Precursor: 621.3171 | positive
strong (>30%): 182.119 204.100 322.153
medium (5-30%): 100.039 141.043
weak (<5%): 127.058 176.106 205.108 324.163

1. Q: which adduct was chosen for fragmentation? [2M+Na]+
2. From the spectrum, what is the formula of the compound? C17H21N3O2
3. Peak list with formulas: 322.153 C17H21N3NaO2+, 141.043 C7H6N2Na+
4. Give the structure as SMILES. CC1(C)CCN(C(=O)CCc2nc(-c3ccccc3)no2)C1
5. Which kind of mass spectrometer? Bruker timsTOF Pro 2
6. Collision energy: 60 eV
7. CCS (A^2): 242.7
